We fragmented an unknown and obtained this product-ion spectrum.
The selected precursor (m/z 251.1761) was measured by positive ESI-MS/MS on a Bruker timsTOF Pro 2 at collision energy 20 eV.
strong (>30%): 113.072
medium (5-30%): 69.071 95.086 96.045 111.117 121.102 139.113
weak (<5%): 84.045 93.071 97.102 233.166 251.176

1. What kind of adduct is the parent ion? [M+H]+
2. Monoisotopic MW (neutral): 250.1681
3. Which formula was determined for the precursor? C14H23N2O2+
4. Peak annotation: 139.113 C9H15O+, 113.072 C5H9N2O+, 111.117 C8H15+
5. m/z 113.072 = C5H9N2O+
6. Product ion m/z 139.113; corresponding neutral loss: C5H8N2O
7. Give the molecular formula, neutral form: C14H22N2O2
8. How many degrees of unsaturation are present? 5
9. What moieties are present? amide
10. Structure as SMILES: Cc1conc1CNC(=O)CC1CCCCC1C
